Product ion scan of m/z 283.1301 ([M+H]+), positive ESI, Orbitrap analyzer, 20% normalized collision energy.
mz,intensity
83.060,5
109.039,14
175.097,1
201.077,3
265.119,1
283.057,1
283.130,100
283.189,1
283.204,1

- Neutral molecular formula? C14H14N6O
- 2D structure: Cc1nc(-c2cccc(NC(=O)c3cnn(C)c3)c2)n[nH]1
